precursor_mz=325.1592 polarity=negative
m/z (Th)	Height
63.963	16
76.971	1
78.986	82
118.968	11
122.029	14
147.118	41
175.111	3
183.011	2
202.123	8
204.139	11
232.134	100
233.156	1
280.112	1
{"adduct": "[M-H]-", "formula": "C16H26N2O3S", "precursor_ion": "C16H25N2O3S-", "groups": "amide, sulfonamide, benzene ring", "smiles": "CN(C)S(=O)(=O)CC(=O)NCCc1ccc(C(C)(C)C)cc1", "instrument": "Bruker timsTOF Pro 2", "collision_energy": "40 eV", "ccs": "187.6"}
